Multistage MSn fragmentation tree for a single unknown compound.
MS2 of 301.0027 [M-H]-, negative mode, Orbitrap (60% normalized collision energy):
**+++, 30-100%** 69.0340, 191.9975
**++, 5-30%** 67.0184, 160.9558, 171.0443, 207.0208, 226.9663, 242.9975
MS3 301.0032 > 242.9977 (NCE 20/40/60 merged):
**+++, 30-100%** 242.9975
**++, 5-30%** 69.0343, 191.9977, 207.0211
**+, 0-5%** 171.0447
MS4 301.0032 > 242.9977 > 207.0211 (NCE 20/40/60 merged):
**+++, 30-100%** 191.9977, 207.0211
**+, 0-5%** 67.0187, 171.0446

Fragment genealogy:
C13H11Cl2O4- -(C2H2O2)-> C11H9Cl2O2- -(ClH)-> C11H8ClO2-
Formula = C13H12Cl2O4
Class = Benzene and substituted derivatives / Phenoxyacetic acid derivatives
Name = Ethacrynic acid
Smiles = C=C(CC)C(=O)c1ccc(OCC(=O)O)c(Cl)c1Cl
